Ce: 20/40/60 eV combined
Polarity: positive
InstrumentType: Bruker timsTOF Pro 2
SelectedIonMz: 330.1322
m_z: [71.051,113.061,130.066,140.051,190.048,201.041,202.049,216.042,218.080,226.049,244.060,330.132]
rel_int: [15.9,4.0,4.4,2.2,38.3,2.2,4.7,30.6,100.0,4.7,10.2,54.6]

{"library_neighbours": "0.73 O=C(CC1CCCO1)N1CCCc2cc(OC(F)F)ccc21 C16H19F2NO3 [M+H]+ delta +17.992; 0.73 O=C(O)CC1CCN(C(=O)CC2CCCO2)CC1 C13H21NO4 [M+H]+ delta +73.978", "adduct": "[M+H]+", "candidate_formulas": "C13H20ClN5O3 (-1.7 ppm), C16H18F3NO3 (+3.2 ppm), C10H20FN3O8 (+4.5 ppm), C14H18ClF2N5 (+9.2 ppm); 48 CHNOPSFCl formulas within 10 ppm", "formula": "C16H18F3NO3", "fragments": "218.080 C12H12NO3+, 190.048 C8H7F3NO+, 71.051 C4H7O+", "smiles": "O=C(CC1CCCO1)N1CCCc2cc(OC(F)(F)F)ccc21"}
